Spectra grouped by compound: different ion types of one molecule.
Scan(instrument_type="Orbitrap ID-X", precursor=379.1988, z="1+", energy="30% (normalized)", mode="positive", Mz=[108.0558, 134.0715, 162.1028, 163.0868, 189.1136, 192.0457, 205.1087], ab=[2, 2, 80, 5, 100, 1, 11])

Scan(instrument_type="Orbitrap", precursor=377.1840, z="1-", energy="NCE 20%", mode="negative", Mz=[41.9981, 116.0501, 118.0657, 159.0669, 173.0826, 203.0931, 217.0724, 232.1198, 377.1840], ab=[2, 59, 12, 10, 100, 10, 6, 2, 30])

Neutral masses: 378.1915 from 379.1988 as [M+H]+, 378.1913 from 377.1840 as [M-H]-.
Question: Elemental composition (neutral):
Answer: C19H22N8O
Question: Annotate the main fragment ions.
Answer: from the [M+H]+ precursor, 205.1087 C10H13N4O+; 189.1136 C10H13N4+; 162.1028 C9H12N3+
Question: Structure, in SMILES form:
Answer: Cc1ccc(-c2nnn(CC(=O)NC3CCCN(c4cccnn4)C3)n2)cc1
Question: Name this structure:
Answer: 2-[5-(4-methylphenyl)-2H-1,2,3,4-tetrazol-2-yl]-N-[1-(pyridazin-3-yl)piperidin-3-yl]acetamide
